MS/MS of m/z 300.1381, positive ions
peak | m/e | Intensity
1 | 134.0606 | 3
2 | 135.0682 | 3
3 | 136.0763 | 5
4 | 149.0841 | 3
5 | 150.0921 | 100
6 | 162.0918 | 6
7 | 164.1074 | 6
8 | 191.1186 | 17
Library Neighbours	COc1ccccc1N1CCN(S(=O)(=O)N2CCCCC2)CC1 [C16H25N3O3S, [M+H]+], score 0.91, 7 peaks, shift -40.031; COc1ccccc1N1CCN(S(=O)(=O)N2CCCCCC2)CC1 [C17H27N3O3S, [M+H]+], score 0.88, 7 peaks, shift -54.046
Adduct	[M+H]+
Candidate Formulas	C13H21N3O3S (+1.5 ppm), C13H19ClFN5 (-1.6 ppm), C10H19F2N3O5 (+5.2 ppm), C11H18FN7S (-6.8 ppm), C11H20F3N3OS (+9.7 ppm); 31 CHNOPSFCl formulas within 10 ppm
Formula	C13H21N3O3S
Fragments	191.1186 C11H15N2O+, 164.1074 C10H14NO+, 162.0918 C10H12NO+, 150.0921 C9H12NO+, 136.0763 C8H10NO+
Smiles	COc1cccc(N2CCN(S(=O)(=O)N(C)C)CC2)c1
Instrument	Bruker timsTOF Pro 2
Collision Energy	40 eV
Ccs	164.9
